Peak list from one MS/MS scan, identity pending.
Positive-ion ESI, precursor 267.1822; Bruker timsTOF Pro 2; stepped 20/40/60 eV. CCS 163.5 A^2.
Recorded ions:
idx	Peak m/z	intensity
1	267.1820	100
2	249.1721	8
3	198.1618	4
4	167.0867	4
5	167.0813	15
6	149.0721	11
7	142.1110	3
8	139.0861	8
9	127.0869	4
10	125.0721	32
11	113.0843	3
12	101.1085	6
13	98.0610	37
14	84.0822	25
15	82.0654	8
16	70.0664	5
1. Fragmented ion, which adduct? [M+H]+
2. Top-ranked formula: C13H22N4O2
3. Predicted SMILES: Cc1nn(C)c(C)c1OCC(=O)N1CCCC(N)C1
4. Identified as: 1-(3-aminopiperidin-1-yl)-2-[(1,3,5-trimethyl-1H-pyrazol-4-yl)oxy]ethan-1-one
